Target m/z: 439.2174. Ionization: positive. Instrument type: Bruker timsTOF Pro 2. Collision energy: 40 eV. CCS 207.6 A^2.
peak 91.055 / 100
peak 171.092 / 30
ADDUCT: [M+H]+
CANDIDATE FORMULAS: C24H30N4O2S (+2.7 ppm), C11H32F2N10O2S2 (-4.1 ppm), C22H40Cl2O2S (-5.7 ppm), C13H32F2N6O6S (+6.6 ppm), C26H31FN2OS (-9.1 ppm); 140 CHNOPSFCl formulas within 10 ppm
FORMULA: C24H30N4O2S
PRECURSOR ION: C24H31N4O2S+
FRAGMENTS: 171.092 C11H11N2+; 91.055 C7H7+
GROUPS: aniline nitrogen; sulfonamide; benzene ring; imidazole
NAME: 3-{[(1-benzyl-1H-imidazol-2-yl)methyl]amino}-N-cyclohexyl-N-methylbenzene-1-sulfonamide
SMILES: CN(C1CCCCC1)S(=O)(=O)c1cccc(NCc2nccn2Cc2ccccc2)c1
